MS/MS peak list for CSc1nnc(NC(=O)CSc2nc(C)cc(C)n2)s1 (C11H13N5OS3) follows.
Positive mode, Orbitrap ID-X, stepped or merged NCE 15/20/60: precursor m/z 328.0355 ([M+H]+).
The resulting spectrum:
strong (>30%): 153.0480 [C7H9N2S+] 181.0429 [C8H9N2OS+]
medium (5-30%): 94.0651
weak (<5%): 95.0729
